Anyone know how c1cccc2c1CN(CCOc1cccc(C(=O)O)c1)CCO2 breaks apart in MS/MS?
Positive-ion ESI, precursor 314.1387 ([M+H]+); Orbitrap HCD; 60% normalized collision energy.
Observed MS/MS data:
Ion m/z       norm. int. %  Annotation
42.0338       34            C2H4N+
44.0495       8             C2H6N+
56.0494       32            C3H6N+
68.0493       8             C4H6N+
70.0650       100           C4H8N+
71.0728       7             C4H9N+
91.0541       38            C7H7+
95.0490       7             C6H7O+
103.0541      8             C8H7+
105.0698      13            C8H9+
118.0412      8             C8H6O+
119.0491      26            C8H7O+
121.0283      12            C7H5O2+
133.0647      10            C9H9O+
147.0440      7             C9H7O2+
208.0970      13            C11H14NO3+
